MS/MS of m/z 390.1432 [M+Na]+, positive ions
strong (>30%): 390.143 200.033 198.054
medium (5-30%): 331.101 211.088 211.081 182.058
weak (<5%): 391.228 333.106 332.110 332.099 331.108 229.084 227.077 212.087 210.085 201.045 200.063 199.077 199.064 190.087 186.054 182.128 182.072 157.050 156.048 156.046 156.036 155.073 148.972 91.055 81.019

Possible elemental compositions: C13H26F4NO4P (+1.1 ppm), C20H21N3O4 (+2.1 ppm), C18H18FN7O (-4.6 ppm), C15H21F4N3O3 (+5.7 ppm), C12H22FN5O7 (+9.9 ppm); 73 CHNOPSFCl formulas within 10 ppm. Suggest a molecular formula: C20H21N3O4. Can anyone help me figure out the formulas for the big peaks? 200.033 C9H7NNaO3+; 198.054 C12H8NO2+; 182.058 C10H9NNaO+. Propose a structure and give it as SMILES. NC(=O)COc1ccccc1C(=O)N1CCN(C(=O)c2ccccc2)CC1. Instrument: Bruker timsTOF Pro 2. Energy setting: 40 eV. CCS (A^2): 179.9.
